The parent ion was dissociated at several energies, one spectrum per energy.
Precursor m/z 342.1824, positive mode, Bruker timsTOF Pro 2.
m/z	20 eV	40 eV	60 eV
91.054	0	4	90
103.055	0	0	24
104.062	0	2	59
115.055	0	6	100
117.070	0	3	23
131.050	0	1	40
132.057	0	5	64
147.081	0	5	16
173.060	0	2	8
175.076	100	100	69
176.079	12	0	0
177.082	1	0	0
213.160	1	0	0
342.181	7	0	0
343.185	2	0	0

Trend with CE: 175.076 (C11H11O2+) dominant early, 115.055 (C9H7+) dominant late.
State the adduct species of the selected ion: [M+H]+
What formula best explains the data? C19H23N3O3
Can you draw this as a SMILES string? COc1ccc(C(=O)N2CCCC(c3nc(C)no3)C2)cc1C1CC1
Molecule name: 1-(3-cyclopropyl-4-methoxybenzoyl)-3-(3-methyl-1,2,4-oxadiazol-5-yl)piperidine
